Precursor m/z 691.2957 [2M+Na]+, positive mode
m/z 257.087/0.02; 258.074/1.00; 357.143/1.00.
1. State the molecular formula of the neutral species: C17H22N2O5
2. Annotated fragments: 357.143 C17H22N2NaO5+
3. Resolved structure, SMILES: CC1Oc2ccccc2N(CCC(=O)NC(C(=O)O)C(C)C)C1=O
4. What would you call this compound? 3-methyl-2-[3-(2-methyl-3-oxo-3,4-dihydro-2H-1,4-benzoxazin-4-yl)propanamido]butanoic acid
5. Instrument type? Bruker timsTOF Pro 2
6. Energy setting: 60 eV
7. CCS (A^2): 252.1
